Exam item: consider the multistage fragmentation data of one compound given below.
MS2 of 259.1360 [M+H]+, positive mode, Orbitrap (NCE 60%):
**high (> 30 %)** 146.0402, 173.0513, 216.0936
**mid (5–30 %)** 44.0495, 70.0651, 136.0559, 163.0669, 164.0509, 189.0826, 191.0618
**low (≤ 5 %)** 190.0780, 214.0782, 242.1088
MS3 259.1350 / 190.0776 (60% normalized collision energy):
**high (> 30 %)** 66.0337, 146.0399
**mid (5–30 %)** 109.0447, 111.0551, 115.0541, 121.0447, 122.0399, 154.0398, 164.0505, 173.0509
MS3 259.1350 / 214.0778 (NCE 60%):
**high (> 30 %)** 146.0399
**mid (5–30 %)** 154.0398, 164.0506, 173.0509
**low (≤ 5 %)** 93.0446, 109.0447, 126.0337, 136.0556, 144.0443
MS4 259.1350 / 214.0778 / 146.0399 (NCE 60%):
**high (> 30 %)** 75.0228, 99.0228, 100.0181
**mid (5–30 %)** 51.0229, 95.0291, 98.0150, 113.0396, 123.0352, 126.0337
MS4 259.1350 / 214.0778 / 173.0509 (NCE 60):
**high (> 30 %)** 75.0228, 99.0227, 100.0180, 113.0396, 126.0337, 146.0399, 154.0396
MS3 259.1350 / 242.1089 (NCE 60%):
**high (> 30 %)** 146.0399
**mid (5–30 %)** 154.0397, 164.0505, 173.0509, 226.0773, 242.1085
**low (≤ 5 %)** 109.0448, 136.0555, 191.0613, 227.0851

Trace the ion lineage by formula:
C14H16FN4+, minus C4H7N gives C10H9FN3+
C14H16FN4+, minus C2H7N gives C12H9FN3+, minus C2H3N gives C10H6FN2+
C14H16FN4+, minus H3N gives C14H13FN3+
{"formula": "C14H15FN4", "name": "2-(4-fluorophenyl)-6-(piperazin-1-yl)pyrazine", "smiles": "Fc1ccc(-c2cncc(N3CCNCC3)n2)cc1"}
